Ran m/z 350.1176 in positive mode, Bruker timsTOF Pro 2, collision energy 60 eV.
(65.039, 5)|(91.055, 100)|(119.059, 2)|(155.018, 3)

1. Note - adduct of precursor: [M+H]+
2. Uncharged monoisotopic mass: 349.1096
3. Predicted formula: C16H19N3O4S
4. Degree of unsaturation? 9
5. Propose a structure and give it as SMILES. CCNC(=O)CNC(=O)c1ccn(S(=O)(=O)c2ccc(C)cc2)c1
